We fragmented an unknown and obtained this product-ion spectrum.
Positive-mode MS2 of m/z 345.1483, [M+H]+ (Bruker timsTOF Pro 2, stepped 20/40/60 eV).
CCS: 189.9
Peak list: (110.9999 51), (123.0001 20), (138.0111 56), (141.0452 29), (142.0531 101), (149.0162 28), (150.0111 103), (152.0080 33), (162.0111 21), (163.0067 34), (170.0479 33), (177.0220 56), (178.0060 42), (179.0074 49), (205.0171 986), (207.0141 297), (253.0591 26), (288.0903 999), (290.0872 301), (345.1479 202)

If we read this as [M+H]+, the neutral should be 345.1483 - 1.0073 = 344.1410 Da.
formula_candidates=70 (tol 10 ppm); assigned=C18H21ClN4O; error=+1.8 ppm; rdbe=10
MS2 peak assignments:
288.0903 C15H15ClN3O+, loss of C3H7N
205.0171 C10H6ClN2O+, loss of C8H16N2
177.0220 C9H6ClN2+, loss of C9H16N2O
142.0531 C9H6N2+, loss of C9H16ClN2O
110.9999 C6H4Cl+, loss of C12H18N4O
Here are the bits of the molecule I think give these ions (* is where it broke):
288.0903 *C(*)CN(C(=O)c1cnn(-c2ccc(Cl)cc2)c1)C1CC1
205.0171 *C(=O)c1cnn(-c2ccc(Cl)cc2)c1
177.0220 *c1cnn(-c2ccc(Cl)cc2)c1
142.0531 *c1ccc(-n2cc(*)cn2)cc1
The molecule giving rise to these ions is O=C(c1cnn(-c2ccc(Cl)cc2)c1)N(CC1CCCN1)C1CC1 (C18H21ClN4O).
